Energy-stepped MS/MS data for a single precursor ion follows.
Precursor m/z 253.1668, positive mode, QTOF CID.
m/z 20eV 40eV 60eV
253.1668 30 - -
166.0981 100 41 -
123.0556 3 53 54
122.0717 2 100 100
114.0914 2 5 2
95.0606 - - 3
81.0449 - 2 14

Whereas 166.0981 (C8H12N3O+) is the most intense fragment under gentle conditions, 122.0717 (C6H8N3+) prevails under harsh ones.
Adduct: [M+H]+
Formula: C12H20N4O2
Smiles: C1CN(CCNC(=O)c2cc(C)n(C)n2)CCO1
Name: 1,5-dimethyl-N-[2-(morpholin-4-yl)ethyl]-1H-pyrazole-3-carboxamide
